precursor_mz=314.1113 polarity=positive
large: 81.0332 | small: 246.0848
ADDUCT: [M+H]+
FORMULA: C14H14F3N3O2
SMILES: O=C(Cn1nc(C(F)(F)F)cc1C1CC1)NCc1ccco1
INSTRUMENT: Orbitrap ID-X
COLLISION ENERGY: NCE 20%
